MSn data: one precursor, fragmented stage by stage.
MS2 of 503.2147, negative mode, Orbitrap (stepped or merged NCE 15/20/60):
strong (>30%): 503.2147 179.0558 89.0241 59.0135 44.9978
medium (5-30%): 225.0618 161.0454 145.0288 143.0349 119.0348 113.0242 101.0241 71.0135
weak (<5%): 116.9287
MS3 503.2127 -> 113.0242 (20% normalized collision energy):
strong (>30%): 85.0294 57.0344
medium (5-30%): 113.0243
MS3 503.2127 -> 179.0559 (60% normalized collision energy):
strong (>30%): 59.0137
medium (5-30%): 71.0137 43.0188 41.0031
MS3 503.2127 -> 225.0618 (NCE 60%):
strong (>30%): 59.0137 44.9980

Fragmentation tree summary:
C23H35O12- -(C18H30O9)-> C5H5O3-
C23H35O12- -(C17H24O6)-> C6H11O6-
Question: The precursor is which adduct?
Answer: [M+HCOO]-
Question: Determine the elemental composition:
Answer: C22H34O10
Question: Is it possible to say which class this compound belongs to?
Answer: Prenol lipids
Question: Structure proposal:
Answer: C=C(C(=O)OC)C1CCC2(C)C(OC3OC(CO)C(O)C(O)C3O)CC(=O)C(C)C2C1O
